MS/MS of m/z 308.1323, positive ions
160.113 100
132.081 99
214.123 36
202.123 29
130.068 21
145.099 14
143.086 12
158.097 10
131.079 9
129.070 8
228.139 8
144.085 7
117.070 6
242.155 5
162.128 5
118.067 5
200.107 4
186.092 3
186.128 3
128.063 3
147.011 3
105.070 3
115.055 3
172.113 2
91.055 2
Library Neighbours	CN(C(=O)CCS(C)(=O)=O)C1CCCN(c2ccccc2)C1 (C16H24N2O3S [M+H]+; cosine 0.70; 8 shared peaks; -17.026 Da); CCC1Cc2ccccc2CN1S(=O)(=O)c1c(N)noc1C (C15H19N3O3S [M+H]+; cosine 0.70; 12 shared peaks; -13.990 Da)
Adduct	[M+H]+
Formula	C16H21NO3S
Smiles	C1c2ccccc2CN(C(=O)CC2CS(=O)(=O)C2)C1CC
Instrument	Bruker timsTOF Pro 2
Collision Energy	40 eV
Ccs	170.5
